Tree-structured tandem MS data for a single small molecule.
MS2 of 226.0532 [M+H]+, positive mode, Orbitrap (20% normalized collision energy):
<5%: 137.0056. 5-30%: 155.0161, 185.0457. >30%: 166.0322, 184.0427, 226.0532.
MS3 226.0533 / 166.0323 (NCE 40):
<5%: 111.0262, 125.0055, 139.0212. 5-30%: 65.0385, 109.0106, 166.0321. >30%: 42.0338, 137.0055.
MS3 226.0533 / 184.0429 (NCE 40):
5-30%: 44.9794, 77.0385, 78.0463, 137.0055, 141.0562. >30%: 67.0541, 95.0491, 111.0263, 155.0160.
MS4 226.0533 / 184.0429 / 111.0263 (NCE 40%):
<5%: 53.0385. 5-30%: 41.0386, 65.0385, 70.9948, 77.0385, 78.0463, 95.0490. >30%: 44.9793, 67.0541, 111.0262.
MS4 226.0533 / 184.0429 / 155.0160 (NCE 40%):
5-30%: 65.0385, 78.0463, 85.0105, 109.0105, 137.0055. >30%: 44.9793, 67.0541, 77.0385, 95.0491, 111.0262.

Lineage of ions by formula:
C10H12NO3S+, minus C2H4O2 gives C8H8NOS+
C10H12NO3S+, minus C2H2O gives C8H10NO2S+, minus C2H3NO2 gives C6H7S+
C10H12NO3S+, minus C2H2O gives C8H10NO2S+, minus CH3N gives C7H7O2S+
- What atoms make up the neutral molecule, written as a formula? C10H11NO3S
- Tentative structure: CC(=O)N1CCc2sc(C(=O)O)cc2C1
